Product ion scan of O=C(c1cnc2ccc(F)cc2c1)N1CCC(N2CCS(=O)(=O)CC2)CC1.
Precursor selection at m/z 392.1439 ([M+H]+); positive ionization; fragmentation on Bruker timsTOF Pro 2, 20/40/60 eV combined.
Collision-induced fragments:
**HIGH (>30%)** 146.041 [C9H5FN+] 174.036 392.145 [C19H23FN3O3S+]
**MID (5-30%)** 148.057 [C9H7FN+] 176.051 [C10H7FNO+] 257.109 [C15H14FN2O+]
